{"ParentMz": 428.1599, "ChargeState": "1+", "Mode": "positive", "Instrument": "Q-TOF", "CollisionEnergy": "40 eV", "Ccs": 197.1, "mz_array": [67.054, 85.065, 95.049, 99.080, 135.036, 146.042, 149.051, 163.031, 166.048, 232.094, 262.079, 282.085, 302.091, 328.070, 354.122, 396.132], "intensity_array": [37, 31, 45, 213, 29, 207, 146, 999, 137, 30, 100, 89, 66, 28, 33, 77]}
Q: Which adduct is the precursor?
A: [M+H]+
Q: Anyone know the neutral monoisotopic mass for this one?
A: 427.1519
Q: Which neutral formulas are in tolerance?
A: C20H21F4N3O3 (+1.7 ppm), C16H28F2N3O4PS (+4.7 ppm), C17H30FNO6S2 (+6.5 ppm), C17H31Cl2F4NS (+8.4 ppm), C16H25F4N5S2 (+9.1 ppm); 174 CHNOPSFCl formulas within 10 ppm
Q: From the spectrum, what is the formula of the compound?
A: C20H21F4N3O3
Q: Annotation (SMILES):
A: COCC1(CC(=O)N2CCC(c3nc(-c4ccc(F)cc4)no3)(C(F)(F)F)C2)CC1
